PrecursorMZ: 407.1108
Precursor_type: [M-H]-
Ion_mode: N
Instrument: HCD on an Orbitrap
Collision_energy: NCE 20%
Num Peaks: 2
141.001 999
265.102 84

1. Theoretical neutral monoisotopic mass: 408.1177
2. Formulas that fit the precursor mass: C19H24N2O4S2 (+0.8 ppm), C16H22F6O3S (-3.2 ppm), C17H29O5PS2 (-3.2 ppm), C13H27Cl2FN4O3S (+3.9 ppm); 99 CHNOPSFCl formulas within 5 ppm
3. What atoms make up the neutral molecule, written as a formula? C19H24N2O4S2
4. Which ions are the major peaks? 265.102 C13H17N2O2S-; 141.001 C6H5O2S-
5. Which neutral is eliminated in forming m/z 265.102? C6H6O2S
6. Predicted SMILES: C(C)(C)CS(=O)(=O)Nc1ccc2c(c1)CCCN2S(=O)(=O)c1ccccc1
